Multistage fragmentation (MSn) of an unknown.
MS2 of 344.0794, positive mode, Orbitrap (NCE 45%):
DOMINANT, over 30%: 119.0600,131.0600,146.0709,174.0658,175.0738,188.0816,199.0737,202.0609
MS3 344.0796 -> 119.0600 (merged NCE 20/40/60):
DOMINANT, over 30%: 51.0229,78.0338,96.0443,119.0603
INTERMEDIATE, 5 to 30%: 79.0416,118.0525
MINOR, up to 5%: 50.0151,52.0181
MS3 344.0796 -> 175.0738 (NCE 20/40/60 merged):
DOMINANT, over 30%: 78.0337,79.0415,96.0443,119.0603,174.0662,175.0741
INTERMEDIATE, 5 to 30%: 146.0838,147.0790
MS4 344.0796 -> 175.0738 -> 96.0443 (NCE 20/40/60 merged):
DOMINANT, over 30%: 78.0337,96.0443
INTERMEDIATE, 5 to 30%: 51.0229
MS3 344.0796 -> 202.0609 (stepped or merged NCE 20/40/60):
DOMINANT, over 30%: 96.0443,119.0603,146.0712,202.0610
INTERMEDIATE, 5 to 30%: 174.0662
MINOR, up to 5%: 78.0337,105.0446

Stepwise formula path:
C17H15ClN3O3+ -(C10H8ClNO3)-> C7H7N2+
C17H15ClN3O3+ -(C8H6ClO2)-> C9H9N3O+
C17H15ClN3O3+ -(C7H7ClO)-> C10H8N3O2+
ADDUCT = [M+H]+
FORMULA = C17H14ClN3O3
SMILES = Cc1nc2ccccn2c(=O)c1NC(=O)COc1ccc(Cl)cc1
